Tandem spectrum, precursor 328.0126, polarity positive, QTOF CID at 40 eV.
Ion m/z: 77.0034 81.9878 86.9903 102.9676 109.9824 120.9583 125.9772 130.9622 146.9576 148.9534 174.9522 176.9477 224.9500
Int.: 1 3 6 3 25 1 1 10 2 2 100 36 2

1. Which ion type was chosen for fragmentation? [M+H]+
2. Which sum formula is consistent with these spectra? C10H11F2NO5S2
3. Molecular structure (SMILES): c1cc(S(=O)(=O)C(F)F)c(C(=O)NCCCC(=O)O)s1
